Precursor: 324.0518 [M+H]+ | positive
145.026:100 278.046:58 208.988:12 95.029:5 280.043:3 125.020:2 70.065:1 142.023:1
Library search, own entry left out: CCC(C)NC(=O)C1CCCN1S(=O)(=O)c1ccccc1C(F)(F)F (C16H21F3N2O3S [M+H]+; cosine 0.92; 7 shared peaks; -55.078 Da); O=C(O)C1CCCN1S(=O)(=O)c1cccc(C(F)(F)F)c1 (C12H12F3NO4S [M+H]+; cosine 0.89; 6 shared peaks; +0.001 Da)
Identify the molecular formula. C12H12F3NO4S
Any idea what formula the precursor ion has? C12H13F3NO4S+
Peak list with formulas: 278.046 C11H11F3NO2S+, 208.988 C7H4F3O2S+, 145.026 C7H4F3+
Best-matching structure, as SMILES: c1(C(F)(F)F)ccccc1S(=O)(=O)N1CCCC1C(=O)O
MS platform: Bruker timsTOF Pro 2
Energy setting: stepped 20/40/60 eV
Collision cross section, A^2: 154.3
